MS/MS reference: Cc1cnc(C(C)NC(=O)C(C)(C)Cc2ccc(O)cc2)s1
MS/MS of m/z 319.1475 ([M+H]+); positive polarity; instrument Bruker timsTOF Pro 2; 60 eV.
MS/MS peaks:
[126.0375, 9](C6H8NS+)  [121.0653, 4]  [107.0495, 100](C7H7O+)  [79.0547, 4](C6H7+)  [77.0392, 14](C6H5+)  [73.0112, 6]
CCS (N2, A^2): 171.3
